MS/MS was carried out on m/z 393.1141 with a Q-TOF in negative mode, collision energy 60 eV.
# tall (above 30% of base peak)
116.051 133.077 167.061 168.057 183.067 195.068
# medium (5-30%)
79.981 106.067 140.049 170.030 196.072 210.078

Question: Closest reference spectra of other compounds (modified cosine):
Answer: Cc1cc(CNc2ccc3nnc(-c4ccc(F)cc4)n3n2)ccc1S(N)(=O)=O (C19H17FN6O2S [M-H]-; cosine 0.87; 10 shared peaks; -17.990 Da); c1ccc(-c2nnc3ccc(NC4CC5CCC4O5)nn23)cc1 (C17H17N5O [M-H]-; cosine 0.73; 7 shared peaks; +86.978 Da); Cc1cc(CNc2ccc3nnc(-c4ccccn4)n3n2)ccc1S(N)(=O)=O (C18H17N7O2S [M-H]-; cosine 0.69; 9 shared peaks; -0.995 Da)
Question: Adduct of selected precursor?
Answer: [M-H]-
Question: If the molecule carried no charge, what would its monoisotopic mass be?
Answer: 394.1212
Question: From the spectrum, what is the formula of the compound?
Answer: C19H18N6O2S
Question: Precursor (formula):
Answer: C19H17N6O2S-
Question: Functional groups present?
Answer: sulfonamide, benzene ring
Question: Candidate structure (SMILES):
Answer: Cc1cc(S(N)(=O)=O)ccc1CNc1ccc2nnc(-c3ccccc3)n2n1
